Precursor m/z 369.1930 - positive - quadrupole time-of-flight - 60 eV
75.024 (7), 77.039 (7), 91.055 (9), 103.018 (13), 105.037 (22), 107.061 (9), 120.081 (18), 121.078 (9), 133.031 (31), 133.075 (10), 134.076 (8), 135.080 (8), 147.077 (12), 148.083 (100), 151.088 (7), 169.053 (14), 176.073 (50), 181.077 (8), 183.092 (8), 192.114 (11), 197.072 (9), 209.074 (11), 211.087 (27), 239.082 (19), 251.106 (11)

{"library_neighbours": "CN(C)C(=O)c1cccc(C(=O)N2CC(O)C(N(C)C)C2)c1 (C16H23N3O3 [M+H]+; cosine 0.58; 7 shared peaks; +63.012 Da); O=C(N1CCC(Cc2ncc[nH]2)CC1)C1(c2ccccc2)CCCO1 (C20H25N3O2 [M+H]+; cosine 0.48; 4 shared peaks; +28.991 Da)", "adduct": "[M+H]+", "formula": "C20H24N4O3", "precursor_ion": "C20H25N4O3+", "fragments": "239.082 C14H11N2O2+, 211.087 C13H11N2O+, 176.073 C10H10NO2+, 133.031 C8H5O2+, 120.081 C8H10N+", "rdbe": "11", "groups": "amide, benzene ring, pyridine, morpholine", "smiles": "c1(C)nc(N2CCOCC2)ccc1NC(=O)c1cccc(C(=O)N(C)C)c1"}
